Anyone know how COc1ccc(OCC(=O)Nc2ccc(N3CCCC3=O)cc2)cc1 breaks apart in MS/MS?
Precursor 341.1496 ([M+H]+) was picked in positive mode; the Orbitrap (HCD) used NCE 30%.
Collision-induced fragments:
86.060, 4; 109.064, 12; 124.052, 3; 130.029, 2; 133.052, 42; 137.059, 55; 143.061, 2; 165.054, 3; 174.091, 13; 177.102, 55; 189.102, 66; 217.097, 80; 218.105, 100; 341.149, 18
